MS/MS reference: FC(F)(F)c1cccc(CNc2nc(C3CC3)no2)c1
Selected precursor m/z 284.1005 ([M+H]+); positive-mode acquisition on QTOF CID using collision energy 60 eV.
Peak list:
DOMINANT [>30%] | 109.0454; 159.0421 [C8H6F3+]
INTERMEDIATE [5-30%] | 119.0297; 139.0361; 99.0237; 83.0300
MINOR [<5%] | 147.0359; 89.0390 [C7H5+]
